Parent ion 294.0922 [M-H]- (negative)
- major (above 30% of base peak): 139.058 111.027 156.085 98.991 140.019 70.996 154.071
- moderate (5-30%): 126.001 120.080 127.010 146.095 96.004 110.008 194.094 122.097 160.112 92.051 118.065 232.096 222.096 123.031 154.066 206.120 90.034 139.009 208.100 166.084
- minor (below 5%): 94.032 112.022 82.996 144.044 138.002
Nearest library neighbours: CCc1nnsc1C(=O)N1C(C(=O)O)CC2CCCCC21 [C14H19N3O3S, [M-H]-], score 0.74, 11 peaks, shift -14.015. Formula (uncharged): C13H17N3O3S. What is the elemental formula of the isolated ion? C13H16N3O3S-. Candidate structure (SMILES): Cc1nnsc1C(=O)N1C(C(=O)O)CC2CCCCC21. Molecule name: 1-(4-methyl-1,2,3-thiadiazole-5-carbonyl)-octahydro-1H-indole-2-carboxylic acid. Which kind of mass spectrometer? Bruker timsTOF Pro 2. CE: 60 eV. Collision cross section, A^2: 165.7.
